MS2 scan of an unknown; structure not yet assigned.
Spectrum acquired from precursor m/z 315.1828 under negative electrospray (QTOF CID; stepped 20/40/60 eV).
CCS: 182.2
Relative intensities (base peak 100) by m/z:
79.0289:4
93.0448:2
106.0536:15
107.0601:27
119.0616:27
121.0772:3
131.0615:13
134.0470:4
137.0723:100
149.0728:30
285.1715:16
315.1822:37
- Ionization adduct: [M-H]-
- Candidate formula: C17H24N4O2
- Identify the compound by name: 1-ethyl-2,5-dimethyl-N-{[(2S,3R)-2-(1H-pyrazol-4-yl)oxolan-3-yl]methyl}-1H-pyrrole-3-carboxamide
- Canonical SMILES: CCn1c(C)cc(C(=O)NCC2CCOC2c2cn[nH]c2)c1C
